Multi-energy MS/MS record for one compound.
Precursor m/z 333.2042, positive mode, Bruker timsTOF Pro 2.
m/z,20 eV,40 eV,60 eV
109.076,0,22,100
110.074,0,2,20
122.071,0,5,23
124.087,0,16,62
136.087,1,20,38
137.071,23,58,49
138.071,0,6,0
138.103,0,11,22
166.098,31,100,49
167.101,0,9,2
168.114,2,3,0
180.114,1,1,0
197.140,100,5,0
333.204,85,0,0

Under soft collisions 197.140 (C9H17N4O+) leads; under hard collisions 109.076 (C6H9N2+) leads.
Name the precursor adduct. [M+H]+. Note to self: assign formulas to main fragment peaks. 197.140 C9H17N4O+, 166.098 C8H12N3O+, 138.103 C7H12N3+, 137.071 C7H9N2O+, 136.087 C7H10N3+, 124.087 C6H10N3+, 122.071 C6H8N3+, 109.076 C6H9N2+. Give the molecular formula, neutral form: C16H24N6O2. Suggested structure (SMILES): C(C(=O)N(C)CC1OCCC1c1nc(C)n[nH]1)c1cc(C)nn1C.
